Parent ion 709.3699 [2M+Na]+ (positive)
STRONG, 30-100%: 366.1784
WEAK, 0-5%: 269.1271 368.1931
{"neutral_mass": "343.1896", "formula": "C19H25N3O3", "fragments": "366.1784 C19H25N3NaO3+", "groups": "amide, urea, benzene ring, furan", "smiles": "CC(NC(=O)CNC(=O)NCc1ccco1)C(C)(C)c1ccccc1", "name": "2-({[(furan-2-yl)methyl]carbamoyl}amino)-N-(3-methyl-3-phenylbutan-2-yl)acetamide", "instrument": "Bruker timsTOF Pro 2", "collision_energy": "20/40/60 eV combined", "ccs": "263.4"}
